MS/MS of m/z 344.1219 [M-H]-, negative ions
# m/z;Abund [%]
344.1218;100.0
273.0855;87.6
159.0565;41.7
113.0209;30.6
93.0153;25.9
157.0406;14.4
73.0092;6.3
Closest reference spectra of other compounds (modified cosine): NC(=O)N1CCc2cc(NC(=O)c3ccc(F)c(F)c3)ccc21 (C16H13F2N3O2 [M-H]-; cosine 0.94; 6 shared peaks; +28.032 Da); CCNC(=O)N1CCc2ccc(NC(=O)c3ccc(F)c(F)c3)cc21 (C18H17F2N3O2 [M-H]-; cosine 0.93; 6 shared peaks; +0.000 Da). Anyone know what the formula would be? C18H17F2N3O2. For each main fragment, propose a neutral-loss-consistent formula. 273.0855 C15H11F2N2O-; 159.0565 C9H7N2O-; 157.0406 C9H5N2O-; 113.0209 C6H3F2-. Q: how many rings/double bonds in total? 11. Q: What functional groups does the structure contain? amide, urea, benzene ring, aryl fluoride. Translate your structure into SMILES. CCNC(=O)N1CCc2ccc(NC(=O)c3cc(F)cc(F)c3)cc21. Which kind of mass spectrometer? Bruker timsTOF Pro 2. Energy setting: stepped 20/40/60 eV. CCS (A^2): 182.6.
